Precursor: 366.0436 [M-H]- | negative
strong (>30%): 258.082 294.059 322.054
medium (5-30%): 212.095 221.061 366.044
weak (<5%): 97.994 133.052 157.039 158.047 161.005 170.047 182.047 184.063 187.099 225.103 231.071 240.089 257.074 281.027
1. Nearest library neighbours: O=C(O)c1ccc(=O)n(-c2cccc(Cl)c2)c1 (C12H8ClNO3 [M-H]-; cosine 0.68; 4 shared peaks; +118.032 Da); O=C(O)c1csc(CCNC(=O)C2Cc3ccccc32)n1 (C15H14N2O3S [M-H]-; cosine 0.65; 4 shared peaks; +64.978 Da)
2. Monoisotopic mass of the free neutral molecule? 367.0506
3. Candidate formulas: C14H14ClN5O3S (+0.8 ppm), C13H16Cl2FN3O4 (+1.9 ppm), C15H7ClFN9 (+3.2 ppm), C14H16F3NO3S2 (-4.1 ppm), C10H16ClF2NO9 (+7.4 ppm); 140 CHNOPSFCl formulas within 10 ppm
4. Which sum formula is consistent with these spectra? C14H14ClN5O3S
5. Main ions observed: 322.054 C13H13ClN5OS-, 294.059 C12H13ClN5S-, 258.082 C12H12N5S-, 221.061 C10H10ClN4-, 187.099 C10H11N4-
6. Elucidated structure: O=C(O)c1csc(CNC(=O)c2nc(N3CCCC3)ncc2Cl)n1
7. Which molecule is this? 2-({[5-chloro-2-(pyrrolidin-1-yl)pyrimidin-4-yl]formamido}methyl)-1,3-thiazole-4-carboxylic acid
8. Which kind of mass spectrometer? Bruker timsTOF Pro 2
9. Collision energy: 20/40/60 eV combined
10. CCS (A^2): 184.1
